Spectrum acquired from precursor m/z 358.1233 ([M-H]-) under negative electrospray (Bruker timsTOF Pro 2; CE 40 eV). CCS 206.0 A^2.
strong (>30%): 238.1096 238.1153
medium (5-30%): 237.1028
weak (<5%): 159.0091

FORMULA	C18H21N3O3S
FRAGMENTS	238.1096 C15H14N2O-; 237.1028 C15H13N2O-
SMILES	Cc1ccc(NC(=O)c2cccc(CN)c2)cc1S(=O)(=O)NC1CC1
NAME	3-(aminomethyl)-N-[3-(cyclopropylsulfamoyl)-4-methylphenyl]benzamide
